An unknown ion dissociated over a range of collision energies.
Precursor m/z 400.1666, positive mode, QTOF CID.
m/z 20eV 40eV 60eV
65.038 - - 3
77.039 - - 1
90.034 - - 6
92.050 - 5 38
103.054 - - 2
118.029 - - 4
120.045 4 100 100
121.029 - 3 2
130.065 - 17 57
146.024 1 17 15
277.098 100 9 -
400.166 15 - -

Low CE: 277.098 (C17H13N2O2+) most intense. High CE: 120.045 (C7H6NO+) most intense.
adduct	[M+H]+
fragments	277.098 C17H13N2O2+; 146.024 C8H4NO2+; 130.065 C9H8N+; 120.045 C7H6NO+; 92.050 C6H6N+
formula	C24H21N3O3
smiles	COc1ccccc1NC(=O)c1ccc(NC(=O)Cc2c[nH]c3ccccc23)cc1
